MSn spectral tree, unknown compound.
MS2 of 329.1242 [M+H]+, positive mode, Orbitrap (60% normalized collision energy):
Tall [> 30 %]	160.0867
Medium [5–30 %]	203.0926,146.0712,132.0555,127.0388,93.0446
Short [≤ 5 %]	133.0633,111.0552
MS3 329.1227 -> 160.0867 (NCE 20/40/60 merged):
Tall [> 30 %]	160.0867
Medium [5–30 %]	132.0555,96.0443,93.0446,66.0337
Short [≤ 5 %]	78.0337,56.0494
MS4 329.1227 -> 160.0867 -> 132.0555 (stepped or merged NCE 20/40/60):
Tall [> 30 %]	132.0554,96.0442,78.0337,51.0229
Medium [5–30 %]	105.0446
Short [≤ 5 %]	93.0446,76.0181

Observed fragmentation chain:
C16H17N4O4+ -(C7H7NO4)-> C9H10N3+ -(C2H4)-> C7H6N3+
FORMULA: C16H16N4O4
SMILES: COc1coc(C(=O)NCCCc2nnc3ccccn23)cc1=O
